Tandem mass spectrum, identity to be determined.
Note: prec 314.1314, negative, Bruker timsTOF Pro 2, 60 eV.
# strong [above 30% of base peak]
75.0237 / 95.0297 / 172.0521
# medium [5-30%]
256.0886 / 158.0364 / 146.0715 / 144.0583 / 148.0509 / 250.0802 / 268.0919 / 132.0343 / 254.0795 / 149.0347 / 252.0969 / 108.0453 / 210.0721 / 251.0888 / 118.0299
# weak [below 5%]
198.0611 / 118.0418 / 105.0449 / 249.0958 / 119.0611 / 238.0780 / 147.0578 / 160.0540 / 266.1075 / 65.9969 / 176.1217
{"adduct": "[M-H]-", "formula": "C17H18FN3O2", "smiles": "Cc1nc(N2CCOCC2)ccc1NC(=O)c1cccc(F)c1"}
